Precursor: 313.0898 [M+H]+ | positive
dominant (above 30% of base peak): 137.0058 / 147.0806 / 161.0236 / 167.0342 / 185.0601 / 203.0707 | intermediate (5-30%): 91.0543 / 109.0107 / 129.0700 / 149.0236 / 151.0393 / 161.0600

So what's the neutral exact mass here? 312.0820
Candidate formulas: C11H16N6OS2 (-0.6 ppm), C18H16O3S (+1.6 ppm), C11H8N10O2 (-2.1 ppm); 31 CHNOPSFCl formulas within 5 ppm
Chemical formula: C18H16O3S
Main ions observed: 203.0707 C12H11O3+; 185.0601 C12H9O2+; 161.0600 C10H9O2+; 161.0236 C9H5O3+; 147.0806 C10H11O+; 137.0058 C7H5OS+; 129.0700 C10H9+; 109.0107 C6H5S+
Compound: SYP-5
Which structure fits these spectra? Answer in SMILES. CC1(C)C=Cc2c(ccc(C(=O)C=Cc3cccs3)c2O)O1
MS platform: Orbitrap ID-X
Energy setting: NCE 60
